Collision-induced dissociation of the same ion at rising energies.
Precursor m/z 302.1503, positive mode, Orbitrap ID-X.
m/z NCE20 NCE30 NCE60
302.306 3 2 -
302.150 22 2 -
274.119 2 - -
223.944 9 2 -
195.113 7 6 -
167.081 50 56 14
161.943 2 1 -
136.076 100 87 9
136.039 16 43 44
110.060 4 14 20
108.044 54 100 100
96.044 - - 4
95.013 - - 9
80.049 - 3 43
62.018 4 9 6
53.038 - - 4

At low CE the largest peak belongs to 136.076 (C8H10NO+); by high CE, 108.044 (C6H6NO+) is largest.
Q: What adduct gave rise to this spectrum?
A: [M+H]+
Q: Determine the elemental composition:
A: C16H19N3O3
Q: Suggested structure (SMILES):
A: CCOc1ncccc1CN(C)C(=O)c1ccc(OC)nc1
Q: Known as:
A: N-[(2-ETHOXYPYRIDIN-3-YL)METHYL]-6-METHOXY-N-METHYLPYRIDINE-3-CARBOXAMIDE
